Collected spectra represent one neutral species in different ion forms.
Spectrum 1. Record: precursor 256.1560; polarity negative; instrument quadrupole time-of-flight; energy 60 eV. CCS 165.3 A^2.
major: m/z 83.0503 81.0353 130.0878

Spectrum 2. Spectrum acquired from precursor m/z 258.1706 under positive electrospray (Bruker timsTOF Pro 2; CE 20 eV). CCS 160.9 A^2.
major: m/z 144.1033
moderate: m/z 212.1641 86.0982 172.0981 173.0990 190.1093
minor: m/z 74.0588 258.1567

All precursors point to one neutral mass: 257.1633 from 256.1560 as [M-H]-, 257.1633 from 258.1706 as [M+H]+.
formula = C13H23NO4
fragments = from the [M-H]- precursor, 130.0878 C6H12NO2-, 83.0503 C5H7O-, 81.0353 C5H5O-
smiles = O=C(COC1CCCC1)NC(C(=O)O)C(C)(C)C
